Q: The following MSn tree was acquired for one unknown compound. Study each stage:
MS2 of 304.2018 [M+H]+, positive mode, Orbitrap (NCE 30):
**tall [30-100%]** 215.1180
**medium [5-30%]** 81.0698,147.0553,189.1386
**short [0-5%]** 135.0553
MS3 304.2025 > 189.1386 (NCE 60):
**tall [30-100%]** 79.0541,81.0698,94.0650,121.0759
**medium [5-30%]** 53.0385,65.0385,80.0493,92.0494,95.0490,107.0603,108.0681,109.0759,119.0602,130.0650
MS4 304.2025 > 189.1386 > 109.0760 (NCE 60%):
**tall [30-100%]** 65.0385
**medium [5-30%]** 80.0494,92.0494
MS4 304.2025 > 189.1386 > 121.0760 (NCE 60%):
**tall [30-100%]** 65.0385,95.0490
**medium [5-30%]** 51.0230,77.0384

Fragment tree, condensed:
C17H26N3O2+ -(C5H9NO2)-> C12H17N2+ -(C6H8)-> C6H9N2+
C17H26N3O2+ -(C5H9NO2)-> C12H17N2+ -(C5H8)-> C7H9N2+
{"formula": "C17H25N3O2", "smiles": "CC(O)CCNC(=O)Nc1ccccc1N1CC2CCC1C2"}
